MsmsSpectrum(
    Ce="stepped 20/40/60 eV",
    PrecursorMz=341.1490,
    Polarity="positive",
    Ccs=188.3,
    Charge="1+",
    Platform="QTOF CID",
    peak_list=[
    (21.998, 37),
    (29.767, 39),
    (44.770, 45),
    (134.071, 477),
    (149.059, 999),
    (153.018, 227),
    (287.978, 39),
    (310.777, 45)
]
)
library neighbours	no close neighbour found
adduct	[M+H]+
neutral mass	340.1423
candidate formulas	C19H20N2O4 (-1.7 ppm), C9H21FN8O3S (-7.1 ppm), C17H17FN6O (-9.0 ppm), C19H20F4O (-9.7 ppm); 63 CHNOPSFCl formulas within 10 ppm
formula	C19H20N2O4
precursor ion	C19H21N2O4+
fragments	149.059 C9H9O2+; 134.071 C9H10O+
smiles	CNC(=O)C1CN(Cc2ccc3c(c2)OCCO3)c2ccccc2O1
